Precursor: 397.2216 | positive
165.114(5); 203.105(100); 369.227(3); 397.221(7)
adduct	[M+H]+
candidate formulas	C20H27F3N4O (+1.6 ppm), C15H28N10OS (-6.3 ppm), C17H31F3N4OS (-6.9 ppm); 63 CHNOPSFCl formulas within 10 ppm
formula	C20H27F3N4O
fragments	203.105 C11H14F3+; 165.114 C8H13N4+
smiles	Cc1nc(C2CCCN(C(=O)C34CC5CC(C3)CC(C(F)(F)F)(C5)C4)C2)n[nH]1
instrument	Bruker timsTOF Pro 2
collision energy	40 eV
ccs	190.0
